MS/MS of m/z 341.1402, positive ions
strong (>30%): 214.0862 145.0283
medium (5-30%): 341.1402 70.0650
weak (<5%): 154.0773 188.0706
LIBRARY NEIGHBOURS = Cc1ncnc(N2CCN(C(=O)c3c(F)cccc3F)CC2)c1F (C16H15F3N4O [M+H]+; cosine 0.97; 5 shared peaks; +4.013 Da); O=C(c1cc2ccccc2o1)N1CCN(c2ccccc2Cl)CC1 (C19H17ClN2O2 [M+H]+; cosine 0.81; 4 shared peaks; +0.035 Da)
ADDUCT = [M+H]+
NEUTRAL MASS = 340.1336
CANDIDATE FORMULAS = C18H17FN4O2 (-1.9 ppm), C11H14F2N10O (+2.7 ppm), C13H20F4N4S (-4.6 ppm); 31 CHNOPSFCl formulas within 5 ppm
FORMULA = C18H17FN4O2
PRECURSOR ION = C18H18FN4O2+
FRAGMENTS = 214.0862 C13H12NO2+, 145.0283 C9H5O2+, 70.0650 C4H8N+
SMILES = Cc1ncnc(N2CCN(C(=O)c3cc4ccccc4o3)CC2)c1F
INSTRUMENT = Orbitrap ID-X
COLLISION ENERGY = NCE 45
